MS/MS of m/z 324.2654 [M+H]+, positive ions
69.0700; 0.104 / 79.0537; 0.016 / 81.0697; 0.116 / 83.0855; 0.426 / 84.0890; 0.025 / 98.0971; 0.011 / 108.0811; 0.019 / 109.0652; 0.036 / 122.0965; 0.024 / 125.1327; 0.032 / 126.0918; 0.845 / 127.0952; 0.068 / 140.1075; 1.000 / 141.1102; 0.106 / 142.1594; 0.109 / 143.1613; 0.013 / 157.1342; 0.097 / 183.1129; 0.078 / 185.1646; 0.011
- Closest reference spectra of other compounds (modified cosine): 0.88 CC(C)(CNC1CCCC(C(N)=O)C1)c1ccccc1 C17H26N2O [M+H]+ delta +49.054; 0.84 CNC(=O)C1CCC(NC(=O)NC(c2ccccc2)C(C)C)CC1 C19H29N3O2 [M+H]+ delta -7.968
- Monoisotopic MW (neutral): 323.2573
- Formula: C18H33N3O2
- Total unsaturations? 4
- Compound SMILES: CCC1CCCCC1CNC(=O)NC1CCC(C(=O)NC)CC1
- MS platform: Bruker timsTOF Pro 2
- Which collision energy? 40 eV
- Collision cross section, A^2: 188.4
